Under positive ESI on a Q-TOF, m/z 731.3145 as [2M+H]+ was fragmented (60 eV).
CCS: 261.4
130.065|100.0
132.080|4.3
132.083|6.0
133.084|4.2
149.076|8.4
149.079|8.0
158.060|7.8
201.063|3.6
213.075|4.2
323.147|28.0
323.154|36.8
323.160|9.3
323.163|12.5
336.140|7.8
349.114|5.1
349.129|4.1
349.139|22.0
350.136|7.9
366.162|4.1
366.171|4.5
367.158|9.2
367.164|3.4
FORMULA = C21H20FN3O2
SMILES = NC(=O)c1cn(CC(=O)N2CCC(c3cccc(F)c3)C2)c2ccccc12
